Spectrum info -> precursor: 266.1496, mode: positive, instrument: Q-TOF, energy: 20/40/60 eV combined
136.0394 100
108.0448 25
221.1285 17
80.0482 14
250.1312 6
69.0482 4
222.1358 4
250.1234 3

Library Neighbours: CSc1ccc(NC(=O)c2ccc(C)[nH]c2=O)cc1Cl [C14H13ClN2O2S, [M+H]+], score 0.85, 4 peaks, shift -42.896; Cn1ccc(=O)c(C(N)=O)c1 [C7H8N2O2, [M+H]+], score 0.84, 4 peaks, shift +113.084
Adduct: [M+H]+
Neutral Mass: 265.1426
Candidate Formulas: C11H21F2N3S (-0.4 ppm), C13H19N3O3 (-1.2 ppm), C8H20ClN7O (+2.0 ppm), C11H18F3N3O (+8.0 ppm), C9H15N9O (+8.9 ppm); 10 CHNOPSFCl formulas within 10 ppm
Formula: C13H19N3O3
Smiles: CCCCN(CC(N)=O)C(=O)c1ccc(C)[nH]c1=O
